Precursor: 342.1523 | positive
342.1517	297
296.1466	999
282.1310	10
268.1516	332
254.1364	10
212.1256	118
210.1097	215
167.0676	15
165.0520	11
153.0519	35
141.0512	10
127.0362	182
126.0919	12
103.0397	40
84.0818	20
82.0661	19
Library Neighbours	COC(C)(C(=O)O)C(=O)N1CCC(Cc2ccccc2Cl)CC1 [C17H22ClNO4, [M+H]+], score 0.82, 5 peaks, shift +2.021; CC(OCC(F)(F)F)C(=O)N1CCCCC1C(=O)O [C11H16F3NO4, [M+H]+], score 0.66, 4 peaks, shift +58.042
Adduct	[M+H]+
Candidate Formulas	C17H21F2NO4 (+3.4 ppm), C15H23F4NOS (+4.0 ppm), C20H20FNO3 (+6.7 ppm), C11H20N9O2P (-8.0 ppm); 48 CHNOPSFCl formulas within 10 ppm
Formula	C17H21F2NO4
Precursor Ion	C17H22F2NO4+
Smiles	COC(C)(C(=O)O)C(=O)N1CCC(Cc2ccc(F)c(F)c2)CC1
Instrument	Bruker timsTOF Pro 2
Collision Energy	20/40/60 eV combined
